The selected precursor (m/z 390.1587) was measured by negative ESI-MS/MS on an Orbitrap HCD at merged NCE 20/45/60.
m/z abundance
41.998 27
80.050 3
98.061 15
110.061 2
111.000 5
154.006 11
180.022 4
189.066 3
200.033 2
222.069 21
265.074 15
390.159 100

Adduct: [M-H]-
Diagnostic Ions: 41.998 = cyanate
Formula: C20H26ClN3O3
Rdbe: 9
Smiles: Clc1ccc(C(=O)N2CCCC(C(=O)NC3CC(=O)N(C(C)C)C3)C2)cc1
